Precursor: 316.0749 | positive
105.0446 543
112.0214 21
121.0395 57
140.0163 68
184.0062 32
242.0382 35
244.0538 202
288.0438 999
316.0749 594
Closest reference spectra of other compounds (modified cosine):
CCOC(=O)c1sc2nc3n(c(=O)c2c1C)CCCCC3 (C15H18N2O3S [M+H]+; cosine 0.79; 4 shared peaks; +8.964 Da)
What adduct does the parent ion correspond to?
[M+H]+
Possible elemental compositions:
C15H13N3O3S (-0.4 ppm), C11H17F3NO2PS (+2.1 ppm), C10H16F2NO6P (-2.2 ppm), C12H11F2N3O5 (+3.0 ppm), C10H8F3N7O2 (-4.9 ppm); 31 CHNOPSFCl formulas within 5 ppm
Formula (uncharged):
C15H13N3O3S
Main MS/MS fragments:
288.0438 C13H10N3O3S+; 244.0538 C12H10N3OS+; 242.0382 C12H8N3OS+
Molecular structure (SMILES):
O=C(OCC)c1sc2nc(-c3ccncc3)[nH]c(=O)c2c1C
Instrument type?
Orbitrap ID-X, MSn scans merged into one pseudo-MS2
Which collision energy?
stepped or merged NCE 20/40/45/60
